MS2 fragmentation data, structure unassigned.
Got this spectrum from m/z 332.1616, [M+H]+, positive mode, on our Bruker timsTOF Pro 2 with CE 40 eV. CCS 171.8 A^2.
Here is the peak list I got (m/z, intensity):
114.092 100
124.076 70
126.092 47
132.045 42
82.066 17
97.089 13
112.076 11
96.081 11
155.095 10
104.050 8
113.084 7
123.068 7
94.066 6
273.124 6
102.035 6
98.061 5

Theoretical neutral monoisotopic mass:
331.1532
Deduce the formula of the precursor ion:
C17H22N3O4+
Major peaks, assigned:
132.045 C8H6NO+, 126.092 C7H12NO+, 124.076 C7H10NO+, 114.092 C6H12NO+, 112.076 C6H10NO+, 97.089 C6H11N+, 96.081 C6H10N+, 82.066 C5H8N+
Annotate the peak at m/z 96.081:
C6H10N+
Proposed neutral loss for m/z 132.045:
C9H16N2O3
MolecularFormula:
C17H21N3O4
Unsaturation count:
9
Contained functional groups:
amide; methoxy; nitrile; benzene ring; pyrrolidine
Identified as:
1-[2-(2-cyanophenoxy)acetyl]-2-(methoxymethyl)-N-methylpyrrolidine-2-carboxamide
Structure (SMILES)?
N1(C(=O)COc2ccccc2C#N)CCCC1(COC)C(=O)NC
